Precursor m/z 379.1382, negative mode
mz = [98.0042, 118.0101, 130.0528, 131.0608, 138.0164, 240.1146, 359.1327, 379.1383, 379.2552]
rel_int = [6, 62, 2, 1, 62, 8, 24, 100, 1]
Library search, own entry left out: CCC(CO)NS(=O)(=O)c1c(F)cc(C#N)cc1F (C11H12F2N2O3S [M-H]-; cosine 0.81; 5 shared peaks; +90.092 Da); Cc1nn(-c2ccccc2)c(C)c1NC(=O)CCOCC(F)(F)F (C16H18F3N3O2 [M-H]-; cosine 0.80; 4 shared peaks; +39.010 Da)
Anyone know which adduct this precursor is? [M-H]-
exact_mass_neutral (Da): 380.1449
What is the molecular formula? C21H18F2N4O
Assigned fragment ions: 359.1327 C21H16FN4O-; 138.0164 C7H2F2N-; 118.0101 C7HFN-
Resolved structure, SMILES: N#Cc1cc(F)c(C(=O)N2CCC(Cc3nc4ccccc4[nH]3)CC2)c(F)c1
MS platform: Bruker timsTOF Pro 2
Which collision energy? 20/40/60 eV combined
CCS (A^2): 195.4
